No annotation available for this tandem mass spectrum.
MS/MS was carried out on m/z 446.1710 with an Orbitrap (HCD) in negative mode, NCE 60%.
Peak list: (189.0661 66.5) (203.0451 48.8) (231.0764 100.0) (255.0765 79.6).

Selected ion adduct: [M-H]-
Identify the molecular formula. C25H25N3O5
In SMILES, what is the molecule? CCOC(=O)c1ccc(N2CCN(C(=O)c3ccccc3)CC2)c(NC(=O)c2ccco2)c1
